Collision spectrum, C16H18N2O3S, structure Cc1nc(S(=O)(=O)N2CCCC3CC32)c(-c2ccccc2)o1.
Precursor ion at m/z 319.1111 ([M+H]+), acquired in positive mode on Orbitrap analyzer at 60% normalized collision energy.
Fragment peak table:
peak_mz Abund label
82.065 100 C5H8N+
97.088 37 C6H11N+
105.033 12
96.080 9 C6H10N+
89.038 5
95.049 4
